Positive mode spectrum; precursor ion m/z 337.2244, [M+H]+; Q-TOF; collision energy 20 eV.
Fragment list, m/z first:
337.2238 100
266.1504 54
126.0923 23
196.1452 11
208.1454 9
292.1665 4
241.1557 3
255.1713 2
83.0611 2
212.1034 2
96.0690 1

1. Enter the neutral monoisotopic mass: 336.2161
2. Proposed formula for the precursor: C17H29N4O3+
3. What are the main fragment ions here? 266.1504 C13H20N3O3+, 196.1452 C10H18N3O+, 126.0923 C7H12NO+
4. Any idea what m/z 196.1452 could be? C10H18N3O+
5. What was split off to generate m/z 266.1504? C4H9N
6. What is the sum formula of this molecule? C17H28N4O3
7. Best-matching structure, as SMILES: CCN1CCOC(CNC(=O)COCC2CC2)C1c1cncn1C
